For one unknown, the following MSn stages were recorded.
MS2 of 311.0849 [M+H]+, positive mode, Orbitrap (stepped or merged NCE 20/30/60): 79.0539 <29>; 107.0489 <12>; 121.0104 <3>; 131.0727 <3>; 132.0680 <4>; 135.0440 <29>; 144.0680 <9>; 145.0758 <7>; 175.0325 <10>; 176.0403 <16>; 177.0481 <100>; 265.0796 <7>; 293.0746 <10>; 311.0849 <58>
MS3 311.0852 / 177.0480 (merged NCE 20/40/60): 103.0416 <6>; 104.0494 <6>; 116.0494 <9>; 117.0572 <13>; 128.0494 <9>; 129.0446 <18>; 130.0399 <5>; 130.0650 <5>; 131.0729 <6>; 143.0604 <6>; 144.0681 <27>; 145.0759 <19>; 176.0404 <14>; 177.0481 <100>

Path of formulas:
C17H15N2O2S+, minus C8H6O2 gives C9H9N2S+
What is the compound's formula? C17H14N2O2S. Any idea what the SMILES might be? Cc1nnc(SC(C(=O)O)c2ccccc2)c2ccccc12.
